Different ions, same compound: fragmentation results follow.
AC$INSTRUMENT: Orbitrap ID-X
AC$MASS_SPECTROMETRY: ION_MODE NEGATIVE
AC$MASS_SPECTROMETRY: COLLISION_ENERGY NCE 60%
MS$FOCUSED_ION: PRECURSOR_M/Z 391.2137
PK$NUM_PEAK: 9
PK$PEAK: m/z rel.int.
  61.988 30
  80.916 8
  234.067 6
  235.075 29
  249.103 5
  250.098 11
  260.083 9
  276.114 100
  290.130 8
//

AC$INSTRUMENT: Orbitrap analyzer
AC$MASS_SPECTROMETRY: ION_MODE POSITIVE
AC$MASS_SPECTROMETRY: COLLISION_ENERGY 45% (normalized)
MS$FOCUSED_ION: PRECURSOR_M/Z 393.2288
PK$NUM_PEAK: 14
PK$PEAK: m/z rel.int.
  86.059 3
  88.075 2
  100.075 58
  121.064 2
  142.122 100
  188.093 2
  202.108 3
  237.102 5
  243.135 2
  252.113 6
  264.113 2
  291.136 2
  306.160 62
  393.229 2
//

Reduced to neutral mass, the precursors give 392.2210 from 391.2137 as [M-H]-; 392.2215 from 393.2288 as [M+H]+.
- Neutral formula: C23H28N4O2
- Peak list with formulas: from the [M-H]- precursor, 290.130 C18H16N3O-; 276.114 C17H14N3O-; 260.083 C16H10N3O-; 250.098 C15H12N3O-; 234.067 C14H8N3O-
- Tentative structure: CCC(CN1CCOCC1)Nc1nc(-c2ccc(OC)cc2)nc2ccccc12
- What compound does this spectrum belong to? 2-(4-METHOXYPHENYL)-N-[1-(MORPHOLIN-4-YL)BUTAN-2-YL]QUINAZOLIN-4-AMINE
